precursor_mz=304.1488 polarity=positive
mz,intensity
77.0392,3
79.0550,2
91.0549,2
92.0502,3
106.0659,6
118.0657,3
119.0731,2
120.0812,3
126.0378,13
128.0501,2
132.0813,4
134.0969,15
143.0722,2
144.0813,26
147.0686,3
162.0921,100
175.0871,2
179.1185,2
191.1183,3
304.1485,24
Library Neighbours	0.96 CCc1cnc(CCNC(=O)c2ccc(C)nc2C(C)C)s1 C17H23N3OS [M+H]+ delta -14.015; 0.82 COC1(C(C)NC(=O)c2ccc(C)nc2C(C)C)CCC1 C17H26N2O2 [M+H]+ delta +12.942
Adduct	[M+H]+
Neutral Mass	303.1405
Formula	C16H21N3OS
Precursor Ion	C16H22N3OS+
Fragments	162.0921 C10H12NO+; 144.0813 C10H10N+; 134.0969 C9H12N+; 132.0813 C9H10N+; 126.0378 C6H8NS+; 118.0657 C8H8N+
Groups	amide, pyridine, thiazole
Smiles	Cc1ccc(C(=O)NCCc2ncc(C)s2)c(C(C)C)n1
Name	6-methyl-N-[2-(5-methyl-1,3-thiazol-2-yl)ethyl]-2-(propan-2-yl)pyridine-3-carboxamide
Instrument	Bruker timsTOF Pro 2
Collision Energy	stepped 20/40/60 eV
Ccs	178.1
